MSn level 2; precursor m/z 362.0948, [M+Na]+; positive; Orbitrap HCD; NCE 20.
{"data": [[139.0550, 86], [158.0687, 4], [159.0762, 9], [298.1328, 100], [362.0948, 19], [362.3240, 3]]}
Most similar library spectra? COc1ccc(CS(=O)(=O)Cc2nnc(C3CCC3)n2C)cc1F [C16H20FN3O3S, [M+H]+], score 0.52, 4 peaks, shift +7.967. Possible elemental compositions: C15H18FN3O3S (+0.9 ppm), C12H19F2N3O4S (-2.5 ppm), C10H19ClFN7OS (+3.4 ppm), C9H19FN7O2PS (+3.9 ppm); 38 CHNOPSFCl formulas within 5 ppm. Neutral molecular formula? C15H18FN3O3S. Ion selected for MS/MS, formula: C15H18FN3NaO3S+. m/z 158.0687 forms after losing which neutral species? C8H9FO3S. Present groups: sulfone; methoxy; benzene ring; aryl fluoride. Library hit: 3-[(3-fluoro-4-methoxyphenyl)methanesulfonyl]-5H,6H,7H,8H,9H-[1,2,4]triazolo[4,3-a]azepine. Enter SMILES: COc1ccc(CS(=O)(=O)c2nnc3n2CCCCC3)cc1F.
